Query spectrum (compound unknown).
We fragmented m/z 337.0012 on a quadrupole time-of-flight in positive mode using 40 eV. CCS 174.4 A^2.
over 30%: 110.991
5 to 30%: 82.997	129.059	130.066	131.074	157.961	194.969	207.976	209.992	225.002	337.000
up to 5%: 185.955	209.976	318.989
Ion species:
[M+H]+
Mass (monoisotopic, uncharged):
335.9932
Looking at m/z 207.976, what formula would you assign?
C9H7BrN+
Formula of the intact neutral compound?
C14H13BrN2OS
What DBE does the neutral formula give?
9
Substructures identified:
amide; pyridine; thiophene; aryl bromide
Annotation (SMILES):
O=C(NC(c1cncc(Br)c1)C1CC1)c1ccsc1
